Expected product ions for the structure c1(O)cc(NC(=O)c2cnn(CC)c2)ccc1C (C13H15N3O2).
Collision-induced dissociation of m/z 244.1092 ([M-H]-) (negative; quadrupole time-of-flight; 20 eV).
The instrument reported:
244.109,100.0 = C13H14N3O2-
216.077,2.1 = C11H10N3O2-
148.041,58.8 = C8H6NO2-
122.062,25.3 = C7H8NO-
95.062,17.1 = C5H7N2-
Collision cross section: 156.5
